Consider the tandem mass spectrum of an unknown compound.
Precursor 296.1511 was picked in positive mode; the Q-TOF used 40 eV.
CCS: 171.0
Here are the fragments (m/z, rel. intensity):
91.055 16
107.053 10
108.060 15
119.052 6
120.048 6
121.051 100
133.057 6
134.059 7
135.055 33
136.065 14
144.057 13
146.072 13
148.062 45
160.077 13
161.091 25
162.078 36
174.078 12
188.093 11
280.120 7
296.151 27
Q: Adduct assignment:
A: [M+H]+
Q: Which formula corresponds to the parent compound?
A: C16H17N5O
Q: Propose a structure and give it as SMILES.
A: COc1ccccc1C1CCCN1c1ccc2nncn2n1
